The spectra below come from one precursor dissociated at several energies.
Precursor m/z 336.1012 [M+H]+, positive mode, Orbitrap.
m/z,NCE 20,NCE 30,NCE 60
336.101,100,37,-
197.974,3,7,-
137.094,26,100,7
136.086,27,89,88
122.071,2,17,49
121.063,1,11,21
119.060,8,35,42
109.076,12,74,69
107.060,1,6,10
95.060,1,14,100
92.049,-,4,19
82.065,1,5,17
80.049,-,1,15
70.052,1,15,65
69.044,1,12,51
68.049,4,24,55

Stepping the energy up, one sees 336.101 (C15H18N3O4S+) lose its lead to 95.060 (C5H7N2+).
Question: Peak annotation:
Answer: 137.094 C7H11N3+, 136.086 C7H10N3+, 122.071 C6H8N3+, 121.063 C6H7N3+, 119.060 C7H7N2+, 109.076 C6H9N2+, 107.060 C6H7N2+, 95.060 C5H7N2+
Question: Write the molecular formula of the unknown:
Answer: C15H17N3O4S
Question: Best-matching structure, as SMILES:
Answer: Cn1cc(NS(=O)(=O)c2ccc(CC(=O)O)cc2)c(C2CC2)n1
